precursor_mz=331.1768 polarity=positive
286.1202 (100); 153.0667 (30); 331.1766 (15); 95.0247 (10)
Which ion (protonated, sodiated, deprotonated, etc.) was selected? [M+H]+. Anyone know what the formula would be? C17H22N4O3. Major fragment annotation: 286.1202 C15H16N3O3+, 153.0667 C7H9N2O2+, 95.0247 C4H3N2O+. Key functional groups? amide; methoxy; benzene ring; pyrazole. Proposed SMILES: COCCn1cc(C(=O)Nc2cc(C(=O)N(C)C)ccc2C)cn1. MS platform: Bruker timsTOF Pro 2. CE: stepped 20/40/60 eV. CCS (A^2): 185.3.
